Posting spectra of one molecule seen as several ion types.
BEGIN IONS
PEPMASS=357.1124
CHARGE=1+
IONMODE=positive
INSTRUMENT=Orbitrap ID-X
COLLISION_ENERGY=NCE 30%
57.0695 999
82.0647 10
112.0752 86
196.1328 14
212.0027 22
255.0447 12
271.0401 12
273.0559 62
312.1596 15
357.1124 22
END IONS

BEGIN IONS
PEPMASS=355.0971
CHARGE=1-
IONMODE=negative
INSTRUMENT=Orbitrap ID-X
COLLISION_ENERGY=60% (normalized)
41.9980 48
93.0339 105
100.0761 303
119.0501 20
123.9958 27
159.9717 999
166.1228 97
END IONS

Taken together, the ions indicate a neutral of 356.1051 from 357.1124 as [M+H]+, 356.1044 from 355.0971 as [M-H]-.
Formula	C17H22Cl2N2O2
Fragments	from the [M+H]+ precursor, 273.0559 C12H15Cl2N2O+; 112.0752 C6H10NO+; 57.0695 C4H9+
Smiles	CC(C)(C)C(=O)N1CCC(C(=O)Nc2ccc(Cl)c(Cl)c2)CC1
